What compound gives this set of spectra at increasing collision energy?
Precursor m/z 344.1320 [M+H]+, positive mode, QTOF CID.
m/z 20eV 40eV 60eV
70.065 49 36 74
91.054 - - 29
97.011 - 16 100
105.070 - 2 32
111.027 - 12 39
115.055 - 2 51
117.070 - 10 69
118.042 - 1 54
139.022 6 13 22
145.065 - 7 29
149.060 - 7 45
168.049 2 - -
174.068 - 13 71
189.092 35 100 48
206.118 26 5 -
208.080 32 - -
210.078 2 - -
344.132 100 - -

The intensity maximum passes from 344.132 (C19H22NO3S+) at low energy to 97.011 (C5H5S+) at high energy.
{"formula": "C19H21NO3S", "smiles": "O=C(CCc1ccsc1)N1CCCC1c1cccc2c1OCCO2"}
